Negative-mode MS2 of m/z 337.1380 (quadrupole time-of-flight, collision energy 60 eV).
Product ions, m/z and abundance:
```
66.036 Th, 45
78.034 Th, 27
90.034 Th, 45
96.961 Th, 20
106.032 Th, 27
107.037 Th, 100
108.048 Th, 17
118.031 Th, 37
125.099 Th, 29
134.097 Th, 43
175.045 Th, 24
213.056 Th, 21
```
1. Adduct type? [M-H]-
2. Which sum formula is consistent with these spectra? C17H20F2N2O3
3. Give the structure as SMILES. CC(C)(C)c1cnc(CCC(=O)Nc2ccc(OC(F)F)cc2)o1
